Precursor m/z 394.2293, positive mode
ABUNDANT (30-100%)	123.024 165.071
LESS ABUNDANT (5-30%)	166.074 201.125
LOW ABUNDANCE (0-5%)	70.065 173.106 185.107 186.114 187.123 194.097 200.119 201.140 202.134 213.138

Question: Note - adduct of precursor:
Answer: [M+H]+
Question: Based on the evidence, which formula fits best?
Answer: C24H28FN3O
Question: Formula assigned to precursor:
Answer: C24H29FN3O+
Question: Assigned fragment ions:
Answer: 201.125 C12H15N3+; 187.123 C12H15N2+; 185.107 C12H13N2+; 165.071 C10H10FO+; 123.024 C7H4FO+
Question: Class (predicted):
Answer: Organooxygen compounds / Carbonyl compounds
Question: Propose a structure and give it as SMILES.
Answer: CN1CCN2c3c(cccc31)C1CN(CCCC(=O)c3ccc(F)cc3)CCC12
Question: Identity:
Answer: lumateperone
Question: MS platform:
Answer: Orbitrap ID-X
Question: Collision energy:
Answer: 45% (normalized)
